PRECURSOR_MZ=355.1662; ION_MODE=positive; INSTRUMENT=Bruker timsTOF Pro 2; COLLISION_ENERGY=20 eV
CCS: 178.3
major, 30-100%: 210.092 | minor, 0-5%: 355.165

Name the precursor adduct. [M+H]+
MolecularFormula: C20H22N2O4
Which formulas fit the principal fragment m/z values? 210.092 C14H12NO+
Please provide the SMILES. CN(c1ccccc1)c1ccccc1C(=O)N1CCOC(CC(=O)O)C1
